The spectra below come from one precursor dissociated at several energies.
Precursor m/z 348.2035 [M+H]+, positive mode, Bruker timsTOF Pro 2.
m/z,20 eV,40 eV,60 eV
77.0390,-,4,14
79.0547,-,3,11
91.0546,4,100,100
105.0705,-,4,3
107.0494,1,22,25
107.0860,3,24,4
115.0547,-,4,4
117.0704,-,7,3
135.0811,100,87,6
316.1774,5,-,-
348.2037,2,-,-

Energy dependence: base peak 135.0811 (C9H11O+) at low CE -> 91.0546 (C7H7+) at high CE.
Q: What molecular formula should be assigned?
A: C17H25N5O3
Q: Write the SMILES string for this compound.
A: CCOc1ccccc1Cn1nnnc1N1CCC(CO)(OC)CC1
